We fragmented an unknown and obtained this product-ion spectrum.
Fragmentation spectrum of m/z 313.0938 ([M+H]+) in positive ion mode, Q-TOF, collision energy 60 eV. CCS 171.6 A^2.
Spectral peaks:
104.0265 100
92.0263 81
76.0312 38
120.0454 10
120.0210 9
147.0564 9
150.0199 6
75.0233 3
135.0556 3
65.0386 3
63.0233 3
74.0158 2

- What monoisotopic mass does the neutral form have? 312.0859
- What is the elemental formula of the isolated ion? C15H13N4O4+
- Peak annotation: 150.0199 C7H4NO3+, 147.0564 C8H7N2O+, 135.0556 C7H7N2O+, 120.0454 C7H6NO+, 76.0312 C6H4+, 75.0233 C6H3+
- What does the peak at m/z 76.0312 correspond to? C6H4+
- Mass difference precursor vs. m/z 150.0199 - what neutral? C8H9N3O
- Best-fit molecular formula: C15H12N4O4
- How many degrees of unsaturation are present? 12
- Identify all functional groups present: amide, nitro, benzene ring, furan, pyrimidine
- Molecular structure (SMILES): Cc1oc2ncnc(NC(=O)c3ccc([N+](=O)[O-])cc3)c2c1C
